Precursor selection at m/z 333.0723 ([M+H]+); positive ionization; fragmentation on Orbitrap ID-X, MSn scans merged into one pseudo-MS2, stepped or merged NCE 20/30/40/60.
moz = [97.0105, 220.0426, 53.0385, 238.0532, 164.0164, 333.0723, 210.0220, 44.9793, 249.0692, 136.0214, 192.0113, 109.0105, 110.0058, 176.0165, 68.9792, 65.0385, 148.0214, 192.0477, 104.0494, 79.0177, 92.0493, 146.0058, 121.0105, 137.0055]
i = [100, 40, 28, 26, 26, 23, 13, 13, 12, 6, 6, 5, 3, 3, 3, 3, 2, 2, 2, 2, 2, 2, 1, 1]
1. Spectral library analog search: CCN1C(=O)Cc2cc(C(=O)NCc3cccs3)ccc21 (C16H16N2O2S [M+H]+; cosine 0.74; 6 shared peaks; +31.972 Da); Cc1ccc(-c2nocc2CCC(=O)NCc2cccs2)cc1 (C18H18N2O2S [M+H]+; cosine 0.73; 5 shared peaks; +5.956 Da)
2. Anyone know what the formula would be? C16H16N2O2S2
3. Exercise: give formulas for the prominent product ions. 249.0692 C12H13N2O2S+, 220.0426 C11H10NO2S+, 192.0113 C9H6NO2S+, 176.0165 C9H6NOS+, 164.0164 C8H6NOS+, 136.0214 C7H6NS+, 110.0058 C5H4NS+, 97.0105 C5H5S+
4. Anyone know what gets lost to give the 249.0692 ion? C4H4S
5. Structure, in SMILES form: c1cn(CC)c(=O)c2c(C(=O)NCc3cccs3)c(C)sc12
6. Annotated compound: 5-ETHYL-2-METHYL-4-OXO-N-[(THIOPHEN-2-YL)METHYL]-4H,5H-THIENO[3,2-C]PYRIDINE-3-CARBOXAMIDE
